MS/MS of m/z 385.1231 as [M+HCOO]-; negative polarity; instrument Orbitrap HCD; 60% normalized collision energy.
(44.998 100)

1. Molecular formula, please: C16H21FN2O3S
2. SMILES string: CCS(=O)(=O)N1CCC(C(=O)N2CCc3cc(F)ccc32)CC1
